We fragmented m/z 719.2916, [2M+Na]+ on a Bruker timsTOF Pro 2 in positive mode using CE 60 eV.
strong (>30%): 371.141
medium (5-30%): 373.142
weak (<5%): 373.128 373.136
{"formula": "C18H24N2O3S", "precursor_ion": "C36H48N4NaO6S2+"}
